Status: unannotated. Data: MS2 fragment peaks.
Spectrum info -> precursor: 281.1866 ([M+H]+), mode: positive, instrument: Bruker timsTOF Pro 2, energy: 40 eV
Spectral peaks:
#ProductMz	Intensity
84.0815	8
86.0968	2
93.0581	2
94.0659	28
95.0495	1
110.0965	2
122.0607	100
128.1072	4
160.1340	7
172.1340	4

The [M+H]+ assignment implies a neutral mass of 281.1866 - 1.0073 = 280.1793 Da.
13 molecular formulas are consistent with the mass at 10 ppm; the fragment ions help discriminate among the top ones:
C12H25FN2O4 -1.8 ppm, 14%
C15H24N2O3 +2.3 ppm, 96%
C9H25N6O2P +5.9 ppm, 32%
C13H21FN6 -6.6 ppm, 25%
C12H28N2O3S -9.8 ppm, 14%
Since C15H24N2O3 explains more fragment intensity than any rival, it was chosen (+2.3 ppm, RDBE 5).
Fragment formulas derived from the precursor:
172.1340 C9H18NO2+, loss of C6H7NO
160.1340 C8H18NO2+, loss of C7H7NO
128.1072 C7H14NO+, loss of C8H11NO2
122.0607 C7H8NO+, loss of C8H17NO2
94.0659 C6H8N+, loss of C9H17NO3
84.0815 C5H10N+, loss of C10H15NO3
Structural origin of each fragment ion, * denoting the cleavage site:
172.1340 *CN1CC(COC)OC(C)(C)C1
160.1340 *N1CC(COC)OC(C)(C)C1
122.0607 *Cc1nc(C)ccc1O
94.0659 *c1ccc(C)nc1*
Everything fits COCC1CN(Cc2nc(C)ccc2O)CC(C)(C)O1, a C15H24N2O3 molecule.
